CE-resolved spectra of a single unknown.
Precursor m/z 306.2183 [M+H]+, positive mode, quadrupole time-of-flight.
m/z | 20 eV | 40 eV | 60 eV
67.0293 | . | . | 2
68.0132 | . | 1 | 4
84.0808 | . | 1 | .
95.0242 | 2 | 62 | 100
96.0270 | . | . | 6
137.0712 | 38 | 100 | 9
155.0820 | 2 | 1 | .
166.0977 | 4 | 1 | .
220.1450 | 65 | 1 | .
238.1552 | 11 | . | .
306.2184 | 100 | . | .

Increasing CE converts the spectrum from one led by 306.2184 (C17H28N3O2+) to one led by 95.0242 (C4H3N2O+).
FORMULA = C17H27N3O2
SMILES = C1CC(OC2CCCC2)CCN1C(=O)c1cn(C(C)C)cn1
